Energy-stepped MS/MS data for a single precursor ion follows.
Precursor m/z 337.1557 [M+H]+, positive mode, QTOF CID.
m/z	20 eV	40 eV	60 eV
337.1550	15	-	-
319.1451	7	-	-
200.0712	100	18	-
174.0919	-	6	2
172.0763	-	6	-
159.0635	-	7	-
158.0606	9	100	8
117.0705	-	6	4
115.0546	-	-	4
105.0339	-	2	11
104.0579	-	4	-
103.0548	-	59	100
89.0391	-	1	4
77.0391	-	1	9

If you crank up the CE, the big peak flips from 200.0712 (C12H10NO2+) to 103.0548 (C8H7+).
1. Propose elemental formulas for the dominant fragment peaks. 200.0712 C12H10NO2+, 158.0606 C10H8NO+, 105.0339 C7H5O+, 103.0548 C8H7+
2. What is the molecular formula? C20H20N2O3
3. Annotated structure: COCc1ccc(NC(=O)CCc2ncc(-c3ccccc3)o2)cc1
4. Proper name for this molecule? N-[4-(methoxymethyl)phenyl]-3-(5-phenyl-1,3-oxazol-2-yl)propanamide
